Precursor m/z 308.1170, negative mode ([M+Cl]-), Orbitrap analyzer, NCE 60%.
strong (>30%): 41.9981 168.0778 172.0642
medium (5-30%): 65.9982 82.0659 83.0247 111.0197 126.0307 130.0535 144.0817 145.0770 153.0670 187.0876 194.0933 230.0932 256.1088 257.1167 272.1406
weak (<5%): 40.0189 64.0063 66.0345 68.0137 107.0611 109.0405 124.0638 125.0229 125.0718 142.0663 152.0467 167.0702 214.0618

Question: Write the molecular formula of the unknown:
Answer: C15H19N3O2
Question: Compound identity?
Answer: Mavacamten
Question: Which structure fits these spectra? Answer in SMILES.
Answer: CC(Nc1cc(=O)n(C(C)C)c(=O)[nH]1)c1ccccc1
